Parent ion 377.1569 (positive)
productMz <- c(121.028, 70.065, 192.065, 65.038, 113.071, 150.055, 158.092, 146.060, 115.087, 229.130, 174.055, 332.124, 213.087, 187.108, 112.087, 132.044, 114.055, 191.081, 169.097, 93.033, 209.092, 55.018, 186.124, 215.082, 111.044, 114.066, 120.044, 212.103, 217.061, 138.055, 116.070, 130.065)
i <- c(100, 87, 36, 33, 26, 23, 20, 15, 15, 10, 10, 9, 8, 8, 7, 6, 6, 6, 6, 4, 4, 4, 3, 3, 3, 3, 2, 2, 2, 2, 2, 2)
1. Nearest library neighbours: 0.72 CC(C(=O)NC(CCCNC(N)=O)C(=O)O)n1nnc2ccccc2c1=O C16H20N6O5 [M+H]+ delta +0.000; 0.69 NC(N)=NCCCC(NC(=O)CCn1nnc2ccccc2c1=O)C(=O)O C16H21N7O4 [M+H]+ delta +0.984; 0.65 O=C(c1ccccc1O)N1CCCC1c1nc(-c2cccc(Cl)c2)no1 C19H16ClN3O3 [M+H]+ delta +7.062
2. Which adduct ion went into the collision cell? [M+H]+
3. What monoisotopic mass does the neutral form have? 376.1495
4. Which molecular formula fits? C16H20N6O5
5. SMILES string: NC(=O)NCCCC(NC(=O)CCn1nnc2ccccc2c1=O)C(=O)O
6. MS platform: Orbitrap ID-X, MSn scans merged into one pseudo-MS2
7. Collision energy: stepped or merged NCE 15/20/40/60
